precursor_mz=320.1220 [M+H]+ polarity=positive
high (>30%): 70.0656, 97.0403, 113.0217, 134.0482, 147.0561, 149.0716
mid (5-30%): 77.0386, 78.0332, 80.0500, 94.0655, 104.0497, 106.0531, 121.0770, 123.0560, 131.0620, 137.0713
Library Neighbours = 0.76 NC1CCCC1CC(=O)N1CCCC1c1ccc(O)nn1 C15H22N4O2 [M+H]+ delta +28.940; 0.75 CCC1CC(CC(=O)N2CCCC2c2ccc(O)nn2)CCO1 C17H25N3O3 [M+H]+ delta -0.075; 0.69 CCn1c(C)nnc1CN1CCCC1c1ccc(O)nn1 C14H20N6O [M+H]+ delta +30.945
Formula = C13H16F3N3O3
Precursor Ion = C13H17F3N3O3+
Fragments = 113.0217 C3H4F3O+, 94.0655 C6H8N+, 70.0656 C4H8N+
Diagnostic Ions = 70.0656 = pyrrolinium (proline/pyrrolidine immonium)
Smiles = COC(CC(=O)N1CCCC1c1ccc(O)nn1)C(F)(F)F
Name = 4,4,4-trifluoro-1-[2-(6-hydroxypyridazin-3-yl)pyrrolidin-1-yl]-3-methoxybutan-1-one
Instrument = Bruker timsTOF Pro 2
Collision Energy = 60 eV
Ccs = 164.7
